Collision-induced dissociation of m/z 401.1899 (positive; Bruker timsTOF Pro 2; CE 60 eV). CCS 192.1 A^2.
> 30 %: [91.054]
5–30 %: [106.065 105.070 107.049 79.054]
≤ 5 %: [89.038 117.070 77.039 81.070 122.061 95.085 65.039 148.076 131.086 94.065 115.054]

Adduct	[M+H]+
Formula	C22H28N2O3S
Smiles	CC(=O)NCc1ccc(S(=O)(=O)NCC2(c3ccccc3)CCCCC2)cc1
Name	N-[(4-{[(1-phenylcyclohexyl)methyl]sulfamoyl}phenyl)methyl]acetamide
